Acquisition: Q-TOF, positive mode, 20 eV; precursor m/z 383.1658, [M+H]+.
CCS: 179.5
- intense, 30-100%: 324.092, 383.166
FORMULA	C19H22N6OS
SMILES	CCCNC(=O)c1ccc(N2CCN(c3ncnc4sccc34)CC2)nc1
